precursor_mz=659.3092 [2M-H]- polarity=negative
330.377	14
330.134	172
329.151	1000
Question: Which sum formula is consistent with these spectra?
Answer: C18H22N2O4
Question: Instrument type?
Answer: Bruker timsTOF Pro 2
Question: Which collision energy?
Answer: 20 eV
Question: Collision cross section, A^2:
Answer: 246.5
